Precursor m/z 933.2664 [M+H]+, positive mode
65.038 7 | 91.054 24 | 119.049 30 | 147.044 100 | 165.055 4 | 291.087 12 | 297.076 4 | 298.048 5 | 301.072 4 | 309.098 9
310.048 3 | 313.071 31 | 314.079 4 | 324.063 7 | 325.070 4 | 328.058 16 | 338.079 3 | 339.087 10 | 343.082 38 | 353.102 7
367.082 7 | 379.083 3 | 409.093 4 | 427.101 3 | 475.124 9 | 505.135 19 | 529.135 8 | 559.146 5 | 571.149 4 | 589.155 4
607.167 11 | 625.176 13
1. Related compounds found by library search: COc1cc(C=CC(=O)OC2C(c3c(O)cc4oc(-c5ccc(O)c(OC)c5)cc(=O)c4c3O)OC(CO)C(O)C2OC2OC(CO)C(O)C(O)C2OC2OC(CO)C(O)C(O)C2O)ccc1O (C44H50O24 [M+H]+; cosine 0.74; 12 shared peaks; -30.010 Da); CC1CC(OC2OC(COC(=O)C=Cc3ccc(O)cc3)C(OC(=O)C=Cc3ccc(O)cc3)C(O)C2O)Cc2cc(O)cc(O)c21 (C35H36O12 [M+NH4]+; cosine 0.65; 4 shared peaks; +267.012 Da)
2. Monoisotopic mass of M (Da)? 932.2586
3. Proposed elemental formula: C43H48O23
4. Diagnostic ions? 147.044 = coumaroyl acylium; 91.054 = benzyl/tropylium
5. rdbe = 20
6. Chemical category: Phenylpropanoids and polyketides > Flavonoids > Flavonoid glycosides
7. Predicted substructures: ester; phenol; alcohol; methoxy; glycoside; benzene ring
8. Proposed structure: COc1cc(-c2cc(=O)c3c(O)c(C4OC(CO)C(O)C(OC5OC(CO)C(O)C(O)C5OC5OC(CO)C(O)C(O)C5O)C4OC(=O)C=Cc4ccc(O)cc4)c(O)cc3o2)ccc1O
9. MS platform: Orbitrap ID-X
10. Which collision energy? stepped or merged NCE 20/30/60
